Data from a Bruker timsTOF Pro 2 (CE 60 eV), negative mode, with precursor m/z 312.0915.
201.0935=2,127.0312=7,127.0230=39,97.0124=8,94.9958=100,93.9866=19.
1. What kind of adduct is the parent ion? [M-H]-
2. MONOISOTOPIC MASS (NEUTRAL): 313.0984
3. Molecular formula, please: C14H19NO5S
4. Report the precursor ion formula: C14H18NO5S-
5. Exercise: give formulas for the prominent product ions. 127.0230 C6H7OS-, 97.0124 C5H5S-, 94.9958 C5H3S-, 93.9866 C5H2S-
6. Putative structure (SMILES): COCc1csc(C(=O)NC2(CC(=O)O)CCOCC2)c1
7. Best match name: 2-{4-[4-(methoxymethyl)thiophene-2-amido]oxan-4-yl}acetic acid
